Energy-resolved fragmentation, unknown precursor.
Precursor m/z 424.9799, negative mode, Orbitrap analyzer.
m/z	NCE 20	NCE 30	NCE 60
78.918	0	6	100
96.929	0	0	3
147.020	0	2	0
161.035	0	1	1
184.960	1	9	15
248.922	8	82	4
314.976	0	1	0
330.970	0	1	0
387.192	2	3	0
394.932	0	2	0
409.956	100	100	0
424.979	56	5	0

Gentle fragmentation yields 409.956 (C15H11BrN2O5S-) as the main ion, while stronger fragmentation makes 78.918 (Br-) the main ion.
Q: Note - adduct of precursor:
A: [M-H]-
Q: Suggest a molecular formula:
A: C16H15BrN2O5S
Q: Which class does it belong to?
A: Benzene and substituted derivatives / Sulfanilides
Q: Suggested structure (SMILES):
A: COc1cc2onc(C)c2cc1NS(=O)(=O)c1cc(Br)ccc1OC
